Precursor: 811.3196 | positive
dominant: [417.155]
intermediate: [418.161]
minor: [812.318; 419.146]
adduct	[2M+Na]+
neutral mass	394.1659
formula	C20H27ClN2O4
instrument	Bruker timsTOF Pro 2
collision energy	20 eV
ccs	282.6
